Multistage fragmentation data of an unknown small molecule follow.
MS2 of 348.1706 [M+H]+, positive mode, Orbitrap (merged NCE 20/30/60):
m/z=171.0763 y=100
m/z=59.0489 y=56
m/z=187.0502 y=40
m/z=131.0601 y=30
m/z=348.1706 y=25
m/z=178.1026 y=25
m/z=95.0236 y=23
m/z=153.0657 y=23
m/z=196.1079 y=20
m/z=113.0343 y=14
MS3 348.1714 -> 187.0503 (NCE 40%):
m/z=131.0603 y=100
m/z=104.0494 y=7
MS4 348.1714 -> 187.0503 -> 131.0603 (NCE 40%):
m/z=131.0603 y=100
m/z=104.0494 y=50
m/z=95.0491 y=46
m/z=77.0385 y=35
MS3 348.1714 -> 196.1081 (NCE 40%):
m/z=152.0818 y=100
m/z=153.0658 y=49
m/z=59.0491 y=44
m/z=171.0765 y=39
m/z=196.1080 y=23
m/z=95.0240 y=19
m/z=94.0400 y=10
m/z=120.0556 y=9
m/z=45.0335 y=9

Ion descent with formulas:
C18H23FN3O3+ -(C8H16FNO)-> C10H7N2O2+ -(C2O2)-> C8H7N2+
C18H23FN3O3+ -(C9H9FO)-> C9H14N3O2+
Formula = C18H22FN3O3
Smiles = COCCn1ccc(C(=O)N2CCOC(c3cccc(F)c3)C2C)n1
